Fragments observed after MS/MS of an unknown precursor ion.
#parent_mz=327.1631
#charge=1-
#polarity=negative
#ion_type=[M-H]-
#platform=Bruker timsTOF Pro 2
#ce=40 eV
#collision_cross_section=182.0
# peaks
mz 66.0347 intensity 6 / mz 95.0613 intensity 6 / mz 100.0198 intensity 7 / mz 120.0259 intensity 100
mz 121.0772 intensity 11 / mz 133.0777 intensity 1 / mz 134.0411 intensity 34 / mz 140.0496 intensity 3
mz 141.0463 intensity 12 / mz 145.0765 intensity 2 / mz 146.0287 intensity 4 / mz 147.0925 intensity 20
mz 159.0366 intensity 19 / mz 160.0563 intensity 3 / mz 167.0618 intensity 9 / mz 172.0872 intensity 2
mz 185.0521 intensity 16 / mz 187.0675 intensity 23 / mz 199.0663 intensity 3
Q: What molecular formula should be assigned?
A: C18H21FN4O
Q: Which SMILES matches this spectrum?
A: COC1CC(c2nc(C)c(C)[nH]2)N(Cc2ccc(C#N)c(F)c2)C1
